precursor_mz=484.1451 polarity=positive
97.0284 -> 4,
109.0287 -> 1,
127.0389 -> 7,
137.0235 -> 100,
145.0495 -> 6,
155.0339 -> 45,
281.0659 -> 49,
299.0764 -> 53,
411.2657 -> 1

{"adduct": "[M+NH4]+", "formula": "C21H22O12", "fragments": "299.0764 C13H15O8+; 281.0659 C13H13O7+; 137.0235 C7H5O3+", "smiles": "C(OC(=O)c1ccc(O)c(O)c1)C1OC(Oc2ccc(C(=O)O)cc2OC)C(O)C(O)C1O", "instrument": "Orbitrap ID-X", "collision_energy": "20% (normalized)"}
